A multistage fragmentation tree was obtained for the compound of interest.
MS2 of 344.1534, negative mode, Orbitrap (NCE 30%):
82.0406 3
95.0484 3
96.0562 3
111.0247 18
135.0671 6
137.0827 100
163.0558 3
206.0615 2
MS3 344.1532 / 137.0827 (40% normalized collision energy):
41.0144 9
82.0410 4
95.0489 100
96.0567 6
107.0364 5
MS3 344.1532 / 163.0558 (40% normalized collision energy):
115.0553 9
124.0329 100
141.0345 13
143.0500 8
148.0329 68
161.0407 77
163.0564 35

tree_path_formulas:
C17H19FN5O2-, minus C11H10FNO2 gives C6H9N4-
- What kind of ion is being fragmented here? [M-H]-
- Deduce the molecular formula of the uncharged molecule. C17H20FN5O2
- 2D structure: O=C(NC1CCCOc2cc(F)ccc21)N1CCn2nc(C)nc2C1
